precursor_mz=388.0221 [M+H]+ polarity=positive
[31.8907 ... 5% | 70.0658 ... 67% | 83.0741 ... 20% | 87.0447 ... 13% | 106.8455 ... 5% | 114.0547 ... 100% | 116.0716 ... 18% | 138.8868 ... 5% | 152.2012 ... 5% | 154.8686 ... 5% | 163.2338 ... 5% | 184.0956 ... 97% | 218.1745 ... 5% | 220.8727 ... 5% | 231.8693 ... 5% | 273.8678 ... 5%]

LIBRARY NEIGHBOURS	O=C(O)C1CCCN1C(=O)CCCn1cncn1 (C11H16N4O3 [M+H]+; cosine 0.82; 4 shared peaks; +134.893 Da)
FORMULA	C15H18BrNO4S
DIAGNOSTIC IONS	70.0658 = pyrrolinium (proline/pyrrolidine immonium)
RDBE	7
SMILES	O=C(O)C1CCCN1C(=O)CCCS(=O)c1ccc(Br)cc1
INSTRUMENT	Bruker timsTOF Pro 2
COLLISION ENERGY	60 eV
CCS	252.2
